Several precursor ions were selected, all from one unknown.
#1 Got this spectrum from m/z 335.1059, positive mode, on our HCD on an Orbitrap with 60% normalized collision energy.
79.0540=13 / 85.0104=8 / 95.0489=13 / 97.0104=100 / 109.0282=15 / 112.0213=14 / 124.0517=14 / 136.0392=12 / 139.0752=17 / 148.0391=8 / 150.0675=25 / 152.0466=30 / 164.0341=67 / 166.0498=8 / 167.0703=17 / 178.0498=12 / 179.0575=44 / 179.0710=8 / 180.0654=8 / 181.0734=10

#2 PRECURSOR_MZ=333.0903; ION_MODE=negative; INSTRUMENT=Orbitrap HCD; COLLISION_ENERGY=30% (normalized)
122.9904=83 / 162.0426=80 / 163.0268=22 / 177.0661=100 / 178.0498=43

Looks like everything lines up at 334.0986 from 335.1059 as [M+H]+; 334.0976 from 333.0903 as [M-H]- neutral.
{"formula": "C16H18N2O4S", "fragments": "from the [M-H]- precursor, 178.0498 C9H8NO3-; 177.0661 C9H9N2O2-; 122.9904 C6H3OS-", "smiles": "COc1cc(OC)c(OC)cc1C=NNC(=O)Cc1cccs1"}
